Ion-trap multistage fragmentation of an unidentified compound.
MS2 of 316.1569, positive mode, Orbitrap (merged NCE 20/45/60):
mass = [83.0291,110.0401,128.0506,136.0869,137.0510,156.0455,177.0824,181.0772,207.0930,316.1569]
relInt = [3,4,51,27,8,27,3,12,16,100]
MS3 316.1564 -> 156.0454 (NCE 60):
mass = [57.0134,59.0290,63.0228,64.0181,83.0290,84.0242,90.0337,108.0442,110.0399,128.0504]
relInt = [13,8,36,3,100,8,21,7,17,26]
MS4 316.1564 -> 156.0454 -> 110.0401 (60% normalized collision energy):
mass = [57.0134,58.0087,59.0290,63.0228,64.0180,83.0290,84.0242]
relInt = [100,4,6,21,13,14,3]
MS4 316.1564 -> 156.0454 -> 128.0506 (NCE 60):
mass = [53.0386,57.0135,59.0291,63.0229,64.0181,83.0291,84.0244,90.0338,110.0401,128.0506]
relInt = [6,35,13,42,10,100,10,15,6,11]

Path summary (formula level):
C16H19FN5O+ -(C6H13FN4)-> C10H6NO+
adduct: [M+H]+
formula: C16H18FN5O
smiles: Cc1cnc(C(=O)N2CCN(c3ncncc3C)CC2)c(F)c1
